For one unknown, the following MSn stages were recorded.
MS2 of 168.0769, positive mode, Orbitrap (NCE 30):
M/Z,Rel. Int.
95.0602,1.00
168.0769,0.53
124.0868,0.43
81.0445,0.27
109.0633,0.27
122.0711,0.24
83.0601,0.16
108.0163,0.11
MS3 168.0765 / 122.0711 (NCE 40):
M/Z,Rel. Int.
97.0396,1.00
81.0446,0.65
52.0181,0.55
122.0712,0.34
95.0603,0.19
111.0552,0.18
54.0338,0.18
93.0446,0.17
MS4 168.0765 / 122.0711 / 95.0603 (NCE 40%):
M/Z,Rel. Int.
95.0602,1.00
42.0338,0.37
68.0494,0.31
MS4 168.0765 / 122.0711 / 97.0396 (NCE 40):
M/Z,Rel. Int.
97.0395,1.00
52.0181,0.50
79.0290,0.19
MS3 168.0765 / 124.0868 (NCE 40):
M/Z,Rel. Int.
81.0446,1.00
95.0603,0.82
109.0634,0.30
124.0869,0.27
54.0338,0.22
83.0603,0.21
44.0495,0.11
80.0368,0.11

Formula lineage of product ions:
C7H10N3O2+, minus CH2O2 gives C6H8N3+, minus CHN gives C5H7N2+
C7H10N3O2+, minus CO2 gives C6H10N3+
ADDUCT	[M+H]+
FORMULA	C7H9N3O2
SMILES	CN(CC(=O)O)c1cnccn1
